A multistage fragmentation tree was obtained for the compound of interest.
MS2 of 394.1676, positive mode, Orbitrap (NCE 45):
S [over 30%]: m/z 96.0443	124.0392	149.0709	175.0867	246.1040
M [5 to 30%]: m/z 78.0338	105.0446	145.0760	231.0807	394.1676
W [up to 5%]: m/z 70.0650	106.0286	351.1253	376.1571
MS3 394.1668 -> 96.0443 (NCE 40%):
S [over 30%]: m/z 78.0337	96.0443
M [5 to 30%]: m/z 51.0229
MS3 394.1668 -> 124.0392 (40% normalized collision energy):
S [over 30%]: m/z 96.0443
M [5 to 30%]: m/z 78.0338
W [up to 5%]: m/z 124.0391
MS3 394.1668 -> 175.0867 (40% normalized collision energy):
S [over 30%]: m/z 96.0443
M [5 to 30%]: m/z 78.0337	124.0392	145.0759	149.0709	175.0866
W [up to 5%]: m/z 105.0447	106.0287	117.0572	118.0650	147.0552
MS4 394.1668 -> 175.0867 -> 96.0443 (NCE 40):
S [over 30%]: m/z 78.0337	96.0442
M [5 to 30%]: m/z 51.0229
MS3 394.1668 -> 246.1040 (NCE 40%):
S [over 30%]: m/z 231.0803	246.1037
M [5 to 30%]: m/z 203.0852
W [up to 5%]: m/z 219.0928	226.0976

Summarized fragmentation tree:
C21H21FN5O2+ -(C16H15FN4O)-> C5H6NO+
C21H21FN5O2+ -(C11H10FN3O)-> C10H11N2O+ -(C5H5N)-> C5H6NO+
C21H21FN5O2+ -(C8H8N2O)-> C13H13FN3O+
adduct: [M+H]+
formula: C21H20FN5O2
smiles: COc1ccc(-c2ncnc(N3CCN(C(=O)c4ccccn4)CC3)c2F)cc1
